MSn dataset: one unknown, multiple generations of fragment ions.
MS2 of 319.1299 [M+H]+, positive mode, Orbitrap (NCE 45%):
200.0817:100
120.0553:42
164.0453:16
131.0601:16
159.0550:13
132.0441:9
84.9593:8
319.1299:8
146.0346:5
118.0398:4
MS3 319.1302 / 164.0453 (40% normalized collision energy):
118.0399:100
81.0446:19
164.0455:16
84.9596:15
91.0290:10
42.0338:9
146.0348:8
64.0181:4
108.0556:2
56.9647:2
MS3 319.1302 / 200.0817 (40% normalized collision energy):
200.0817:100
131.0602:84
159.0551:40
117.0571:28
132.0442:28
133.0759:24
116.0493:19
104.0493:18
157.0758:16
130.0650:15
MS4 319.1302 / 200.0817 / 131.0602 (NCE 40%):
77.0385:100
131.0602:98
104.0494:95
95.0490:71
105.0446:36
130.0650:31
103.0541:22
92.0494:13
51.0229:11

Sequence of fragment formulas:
C17H15N6O+, minus C6H5N3 gives C11H10N3O+
Based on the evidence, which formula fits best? C17H14N6O. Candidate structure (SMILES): Cc1cc(NC(=O)c2ccc3nccn3n2)n(-c2ccccc2)n1.
